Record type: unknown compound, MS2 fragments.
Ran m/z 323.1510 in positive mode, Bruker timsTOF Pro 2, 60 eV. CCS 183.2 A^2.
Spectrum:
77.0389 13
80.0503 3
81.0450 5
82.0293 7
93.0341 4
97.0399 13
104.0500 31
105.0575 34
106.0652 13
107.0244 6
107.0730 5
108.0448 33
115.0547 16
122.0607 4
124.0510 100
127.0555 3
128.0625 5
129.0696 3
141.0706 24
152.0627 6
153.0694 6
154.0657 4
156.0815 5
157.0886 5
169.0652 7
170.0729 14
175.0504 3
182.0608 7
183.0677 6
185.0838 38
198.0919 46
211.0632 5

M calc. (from [M+H]+): 323.1510 - 1.0073 = 322.1437 Da
Only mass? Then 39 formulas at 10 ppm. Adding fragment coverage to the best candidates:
C15H19FN4O3 -1.2 ppm, 97%
C9H20FN8O2P +2.0 ppm, 98%
C18H18N4O2 +2.3 ppm, 100%
C11H15FN10O +7.1 ppm, 99%
C15H22N4O2S -8.1 ppm, 96%
Parsimony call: C18H18N4O2 (+2.3 ppm, RDBE 12) beats C11H15FN10O, which covers the fragments equally but needs more heteroatom kinds.
Going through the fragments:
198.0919 C13H12NO+, loss of C5H7N3O
185.0838 C10H9N4+, loss of C8H10O2
182.0608 C12H8NO+, loss of C6H11N3O
141.0706 C11H9+, loss of C7H10N4O2
124.0510 C5H6N3O+, loss of C13H13NO
106.0652 C7H8N+, loss of C11H11N3O2
105.0575 C7H7N+, loss of C11H12N3O2
104.0500 C7H6N+, loss of C11H13N3O2
77.0389 C6H5+, loss of C12H14N4O2; phenyl
Top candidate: 5-amino-N,1-dimethyl-N-(4-phenoxyphenyl)-1H-pyrazole-4-carboxamide, C18H18N4O2, SMILES CN(C(=O)c1cnn(C)c1N)c1ccc(Oc2ccccc2)cc1
